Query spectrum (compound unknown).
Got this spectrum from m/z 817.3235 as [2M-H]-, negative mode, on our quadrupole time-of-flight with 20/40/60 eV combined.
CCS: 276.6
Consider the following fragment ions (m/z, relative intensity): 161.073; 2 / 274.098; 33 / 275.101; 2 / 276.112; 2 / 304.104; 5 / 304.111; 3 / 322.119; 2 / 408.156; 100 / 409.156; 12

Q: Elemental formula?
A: C22H23N3O5
Q: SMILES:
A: COc1ccc(-c2nn(-c3ccccc3)cc2C(=O)N(C)CCC(=O)O)c(OC)c1
